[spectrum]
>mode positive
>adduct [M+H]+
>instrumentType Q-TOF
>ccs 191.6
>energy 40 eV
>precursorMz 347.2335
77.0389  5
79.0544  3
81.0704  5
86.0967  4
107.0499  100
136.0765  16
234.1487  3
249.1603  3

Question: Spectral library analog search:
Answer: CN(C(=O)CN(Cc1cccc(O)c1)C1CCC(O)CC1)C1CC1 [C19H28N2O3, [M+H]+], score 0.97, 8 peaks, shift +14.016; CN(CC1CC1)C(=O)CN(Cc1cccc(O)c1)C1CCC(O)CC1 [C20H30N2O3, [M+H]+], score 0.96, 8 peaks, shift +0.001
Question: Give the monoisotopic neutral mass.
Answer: 346.2256
Question: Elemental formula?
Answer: C20H30N2O3
Question: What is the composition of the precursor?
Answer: C20H31N2O3+
Question: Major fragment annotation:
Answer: 136.0765 C8H10NO+, 107.0499 C7H7O+, 77.0389 C6H5+
Question: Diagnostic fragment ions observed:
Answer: 77.0389 = phenyl
Question: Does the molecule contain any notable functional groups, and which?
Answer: amide, phenol, alcohol, tertiary amine, benzene ring
Question: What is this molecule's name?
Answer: N-cyclopentyl-2-[(4-hydroxycyclohexyl)[(3-hydroxyphenyl)methyl]amino]acetamide
Question: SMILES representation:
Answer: N(C(=O)CN(Cc1cccc(O)c1)C1CCC(O)CC1)C1CCCC1
